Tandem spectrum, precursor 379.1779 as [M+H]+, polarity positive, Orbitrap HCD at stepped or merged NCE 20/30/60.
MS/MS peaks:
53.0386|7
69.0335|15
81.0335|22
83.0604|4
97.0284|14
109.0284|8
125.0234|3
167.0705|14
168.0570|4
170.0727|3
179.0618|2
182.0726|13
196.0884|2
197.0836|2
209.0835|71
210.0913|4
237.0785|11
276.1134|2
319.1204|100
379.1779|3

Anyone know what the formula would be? C18H23FN4O4. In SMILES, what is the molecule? c1cc(COC(C)C)oc1C(=O)N1CCN(c2nc(C)c(F)c(=O)[nH]2)CC1.
